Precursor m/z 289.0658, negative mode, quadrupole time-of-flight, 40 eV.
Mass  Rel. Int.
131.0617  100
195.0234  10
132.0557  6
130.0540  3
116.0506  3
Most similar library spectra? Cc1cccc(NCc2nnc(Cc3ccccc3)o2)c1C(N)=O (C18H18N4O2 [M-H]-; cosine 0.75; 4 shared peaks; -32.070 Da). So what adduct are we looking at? [M-H]-. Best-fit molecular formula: C14H14N2O3S. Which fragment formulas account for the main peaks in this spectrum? 195.0234 C8H7N2O2S-. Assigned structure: Cc1cc(C#N)ccc1S(=O)(=O)NCc1ccoc1C.
